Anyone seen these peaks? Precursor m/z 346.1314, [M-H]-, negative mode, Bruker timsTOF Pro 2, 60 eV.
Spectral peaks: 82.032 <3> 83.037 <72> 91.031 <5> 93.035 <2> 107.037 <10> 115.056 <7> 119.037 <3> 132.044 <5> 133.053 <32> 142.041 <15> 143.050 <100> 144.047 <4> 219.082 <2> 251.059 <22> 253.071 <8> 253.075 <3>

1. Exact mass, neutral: 347.1382
2. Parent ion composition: C19H16N5O2-
3. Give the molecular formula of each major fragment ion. 143.050 C10H7O-, 133.053 C6H5N4-, 83.037 C2H3N4-
4. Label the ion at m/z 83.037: C2H3N4-
5. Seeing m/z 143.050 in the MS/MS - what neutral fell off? C9H9N5O
6. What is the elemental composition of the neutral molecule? C19H17N5O2
7. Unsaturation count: 14
8. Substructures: amide, phenol, benzene ring
9. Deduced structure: CC1=C(C(=O)Nc2ccccc2)C(c2cccc(O)c2)n2ncnc2N1
